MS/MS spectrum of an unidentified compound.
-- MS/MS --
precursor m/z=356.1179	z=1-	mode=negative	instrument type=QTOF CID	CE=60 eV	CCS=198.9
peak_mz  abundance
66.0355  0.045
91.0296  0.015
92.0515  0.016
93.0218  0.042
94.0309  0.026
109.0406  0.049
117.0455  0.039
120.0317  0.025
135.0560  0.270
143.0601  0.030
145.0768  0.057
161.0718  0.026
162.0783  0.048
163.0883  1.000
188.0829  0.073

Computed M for [M-H]-: 356.1179 + 1.0073 = 357.1252
Taking C19H20ClN3O2 from the 73 candidates at 10 ppm (+2.2 ppm error, RDBE 11).
Formulas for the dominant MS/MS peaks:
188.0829 C10H10N3O-, loss of C9H9ClO
163.0883 C9H11N2O-, loss of C10H8ClNO
145.0768 C9H9N2-, loss of C10H10ClNO2
143.0601 C9H7N2-, loss of C10H12ClNO2
135.0560 C7H7N2O-, loss of C12H12ClNO
117.0455 C7H5N2-, loss of C12H14ClNO2
109.0406 C5H5N2O-, loss of C14H14ClNO
66.0355 C4H4N-, loss of C15H15ClN2O2
The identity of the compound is C1(NC(=O)c2c[nH]c(C(=O)N3CCCC3)c2)CCc2c(Cl)cccc21, formula C19H20ClN3O2.
